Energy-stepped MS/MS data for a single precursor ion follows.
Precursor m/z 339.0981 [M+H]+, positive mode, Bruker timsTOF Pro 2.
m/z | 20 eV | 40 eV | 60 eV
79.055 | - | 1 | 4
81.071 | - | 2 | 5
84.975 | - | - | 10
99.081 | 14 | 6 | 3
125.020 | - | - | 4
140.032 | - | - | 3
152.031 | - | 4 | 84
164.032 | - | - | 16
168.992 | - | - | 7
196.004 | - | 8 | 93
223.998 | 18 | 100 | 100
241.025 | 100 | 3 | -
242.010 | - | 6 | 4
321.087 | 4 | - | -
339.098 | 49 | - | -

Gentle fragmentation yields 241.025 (C10H7F2N2OS+) as the main ion, while stronger fragmentation makes 223.998 (C10H4F2NOS+) the main ion.
{"fragments": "241.025 C10H7F2N2OS+; 223.998 C10H4F2NOS+; 196.004 C9H4F2NS+; 99.081 C6H11O+", "formula": "C16H16F2N2O2S", "smiles": "CC1(CNC(=O)c2csc(-c3c(F)cccc3F)n2)CCCO1", "name": "2-(2,6-difluorophenyl)-N-[(2-methyloxolan-2-yl)methyl]-1,3-thiazole-4-carboxamide"}
